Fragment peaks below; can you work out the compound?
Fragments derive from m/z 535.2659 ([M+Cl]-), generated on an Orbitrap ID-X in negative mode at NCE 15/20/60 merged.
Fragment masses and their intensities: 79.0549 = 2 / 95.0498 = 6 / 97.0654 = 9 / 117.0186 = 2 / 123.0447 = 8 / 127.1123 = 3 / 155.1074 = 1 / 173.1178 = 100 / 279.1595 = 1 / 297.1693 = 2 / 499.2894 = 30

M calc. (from [M+Cl]-): 535.2659 - 34.9694 = 500.2965 Da
Candidate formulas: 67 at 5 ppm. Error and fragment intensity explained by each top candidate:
C25H39F3N4O3 -1.9 ppm, 99%
C26H43F2N2O3P -2.9 ppm, 98%
C26H44O9 -4.1 ppm, 100%
Fragment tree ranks C26H44O9 first (-4.1 ppm, RDBE 5).
Main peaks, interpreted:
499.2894 C26H43O9-, loss of hydrogen chloride (ClH)
173.1178 C9H17O3-, loss of C17H27ClO6
127.1123 C8H15O-, loss of C18H29ClO8
123.0447 C7H7O2-, loss of C19H37ClO7
97.0654 C6H9O-, loss of C20H35ClO8
95.0498 C6H7O-, loss of C20H37ClO8
Fragment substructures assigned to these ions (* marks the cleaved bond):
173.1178 *OCCCCCCCCC(=O)O
These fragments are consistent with Mupirocin, C26H44O9 (CC(=CC(=O)OCCCCCCCCC(=O)O)CC1OCC(CC2OC2C(C)C(C)O)C(O)C1O).
NPClassifier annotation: Polyketides / Linear polyketides
Which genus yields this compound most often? Pseudomonas
